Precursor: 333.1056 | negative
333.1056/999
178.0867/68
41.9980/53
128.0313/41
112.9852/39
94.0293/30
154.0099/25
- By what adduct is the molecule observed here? [M-H]-
- Elemental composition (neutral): C17H16F2N2O3
- Structure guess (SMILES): COc1cc(=O)n2c(c1C(=O)Nc1cc(F)cc(F)c1)CCCC2
- Instrument: Orbitrap ID-X
- CE: NCE 20%
